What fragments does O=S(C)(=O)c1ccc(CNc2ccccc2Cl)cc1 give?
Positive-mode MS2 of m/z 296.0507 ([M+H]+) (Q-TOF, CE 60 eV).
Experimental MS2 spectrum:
{"msms": [[107.050, 100], [77.039, 60], [79.055, 9], [127.019, 3]]}
CCS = 171.4
